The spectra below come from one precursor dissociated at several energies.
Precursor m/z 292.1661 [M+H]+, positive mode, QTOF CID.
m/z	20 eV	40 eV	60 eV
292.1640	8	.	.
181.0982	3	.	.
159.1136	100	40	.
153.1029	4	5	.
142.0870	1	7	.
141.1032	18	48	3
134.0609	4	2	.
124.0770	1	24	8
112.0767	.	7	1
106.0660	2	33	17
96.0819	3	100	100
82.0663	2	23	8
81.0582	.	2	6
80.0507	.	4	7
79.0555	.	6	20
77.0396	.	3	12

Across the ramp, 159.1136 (C7H15N2O2+) is the base peak at the low end and 96.0819 (C6H10N+) at the high end.
FORMULA: C15H21N3O3
SMILES: NC(=O)CC1(O)CCCN(C(=O)c2[nH]ccc2C2CC2)C1
